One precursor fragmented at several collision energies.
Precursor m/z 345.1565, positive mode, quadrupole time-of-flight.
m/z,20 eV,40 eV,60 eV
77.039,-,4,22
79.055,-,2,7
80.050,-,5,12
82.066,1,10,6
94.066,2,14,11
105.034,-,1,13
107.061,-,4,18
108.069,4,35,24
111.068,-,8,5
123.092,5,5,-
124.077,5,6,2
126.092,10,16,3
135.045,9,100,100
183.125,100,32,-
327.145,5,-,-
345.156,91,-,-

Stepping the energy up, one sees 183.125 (C8H15N4O+) lose its lead to 135.045 (C8H7O2+).
ADDUCT: [M+H]+
FRAGMENTS: 183.125 C8H15N4O+; 135.045 C8H7O2+; 126.092 C7H12NO+; 108.069 C6H8N2+; 107.061 C6H7N2+; 105.034 C7H5O+; 94.066 C6H8N+; 80.050 C5H6N+
FORMULA: C17H20N4O4
SMILES: COC1CN(C(=O)Cc2ccc3c(c2)OCO3)CC1c1cn(C)nn1
